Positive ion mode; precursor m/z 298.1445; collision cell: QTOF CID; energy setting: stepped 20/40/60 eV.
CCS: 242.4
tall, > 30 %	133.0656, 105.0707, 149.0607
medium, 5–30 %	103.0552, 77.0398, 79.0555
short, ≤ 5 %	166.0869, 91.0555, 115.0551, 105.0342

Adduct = [M+H]+
Formula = C18H19NO3
Fragments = 149.0607 C9H9O2+, 133.0656 C9H9O+, 105.0707 C8H9+, 103.0552 C8H7+, 79.0555 C6H7+, 77.0398 C6H5+
Diagnostic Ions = 91.0555 = benzyl/tropylium; 77.0398 = phenyl
Smiles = c1ccc2c(c1)OCCC2NCc1cccc2c1OCCO2
